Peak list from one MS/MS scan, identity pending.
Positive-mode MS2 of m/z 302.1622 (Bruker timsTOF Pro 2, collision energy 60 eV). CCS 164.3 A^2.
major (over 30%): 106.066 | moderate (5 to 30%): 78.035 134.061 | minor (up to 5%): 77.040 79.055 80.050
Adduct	[M+H]+
Formula	C15H19N5O2
Smiles	O=C(CCc1ccccn1)N1CCC(c2nc(=O)[nH][nH]2)CC1
